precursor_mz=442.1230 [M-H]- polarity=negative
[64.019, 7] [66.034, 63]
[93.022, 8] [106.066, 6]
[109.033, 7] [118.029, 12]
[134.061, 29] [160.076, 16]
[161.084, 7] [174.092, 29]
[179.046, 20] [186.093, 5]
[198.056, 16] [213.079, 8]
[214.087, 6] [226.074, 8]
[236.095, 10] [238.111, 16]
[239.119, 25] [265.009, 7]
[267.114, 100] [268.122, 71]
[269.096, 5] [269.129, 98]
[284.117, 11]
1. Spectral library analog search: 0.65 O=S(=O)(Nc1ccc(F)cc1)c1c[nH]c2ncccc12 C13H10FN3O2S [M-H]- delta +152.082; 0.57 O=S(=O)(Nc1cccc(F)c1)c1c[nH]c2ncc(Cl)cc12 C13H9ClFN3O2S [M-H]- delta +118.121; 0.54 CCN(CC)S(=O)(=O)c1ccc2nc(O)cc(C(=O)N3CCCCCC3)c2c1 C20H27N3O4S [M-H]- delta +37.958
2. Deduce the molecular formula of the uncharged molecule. C22H22FN3O4S
3. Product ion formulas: 269.129 C16H17N2O2-; 268.122 C16H16N2O2-; 267.114 C16H15N2O2-; 134.061 C8H8NO-; 66.034 C4H4N-
4. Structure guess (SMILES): COc1ccc(CN(C(=O)c2cc(S(=O)(=O)Nc3ccccc3F)c[nH]2)C2CC2)cc1
5. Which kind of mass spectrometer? Orbitrap ID-X
6. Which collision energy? NCE 45%
